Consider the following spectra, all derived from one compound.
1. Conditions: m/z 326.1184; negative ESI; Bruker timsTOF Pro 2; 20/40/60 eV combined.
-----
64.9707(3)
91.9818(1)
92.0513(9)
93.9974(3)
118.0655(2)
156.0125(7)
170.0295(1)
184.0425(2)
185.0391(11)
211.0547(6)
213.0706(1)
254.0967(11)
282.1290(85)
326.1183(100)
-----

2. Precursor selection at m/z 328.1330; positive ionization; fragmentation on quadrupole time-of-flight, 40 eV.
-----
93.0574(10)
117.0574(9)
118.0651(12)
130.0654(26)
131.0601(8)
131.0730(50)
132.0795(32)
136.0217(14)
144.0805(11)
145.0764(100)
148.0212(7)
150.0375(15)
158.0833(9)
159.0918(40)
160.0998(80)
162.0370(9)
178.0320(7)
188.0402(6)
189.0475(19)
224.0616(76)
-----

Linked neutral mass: 327.1257 from 326.1184 as [M-H]-, 327.1257 from 328.1330 as [M+H]+
Formula	C14H21N3O4S
Fragments	from the [M+H]+ precursor, 224.0616 C10H12N2O2S+, 160.0998 C10H12N2+, 159.0918 C10H11N2+, 132.0795 C9H10N+, 131.0730 C9H9N+
Smiles	CC(C(=O)O)N1CCN(c2ccccc2S(=O)(=O)NC)CC1
